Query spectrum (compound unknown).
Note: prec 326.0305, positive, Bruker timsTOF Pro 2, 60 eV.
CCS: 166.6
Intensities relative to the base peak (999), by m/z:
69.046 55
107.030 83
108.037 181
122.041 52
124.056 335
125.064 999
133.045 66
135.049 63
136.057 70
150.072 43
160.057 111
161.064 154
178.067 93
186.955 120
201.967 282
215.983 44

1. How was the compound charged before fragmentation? [M+H]+
2. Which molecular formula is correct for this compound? C13H13BrFN3O
3. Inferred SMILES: Cc1cc(F)c(Br)cc1NC(=O)CCn1cccn1
